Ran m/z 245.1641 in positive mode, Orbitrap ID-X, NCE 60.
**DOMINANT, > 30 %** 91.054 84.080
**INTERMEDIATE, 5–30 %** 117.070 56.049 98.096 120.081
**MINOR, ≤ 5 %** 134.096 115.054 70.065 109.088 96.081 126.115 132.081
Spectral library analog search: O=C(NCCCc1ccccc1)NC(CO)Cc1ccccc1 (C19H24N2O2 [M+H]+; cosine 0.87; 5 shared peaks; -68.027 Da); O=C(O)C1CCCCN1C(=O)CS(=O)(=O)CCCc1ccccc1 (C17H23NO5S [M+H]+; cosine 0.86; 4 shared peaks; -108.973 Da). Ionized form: [M+H]+. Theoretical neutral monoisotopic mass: 244.1576. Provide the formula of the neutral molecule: C15H20N2O. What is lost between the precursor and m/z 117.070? C6H12N2O. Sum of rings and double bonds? 7. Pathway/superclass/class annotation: Alkaloids; Lysine alkaloids. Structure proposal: O=C1NC(Cc2ccccc2)CN2CCCCC12. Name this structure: Verruculotoxin. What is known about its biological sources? Talaromyces verruculosus.
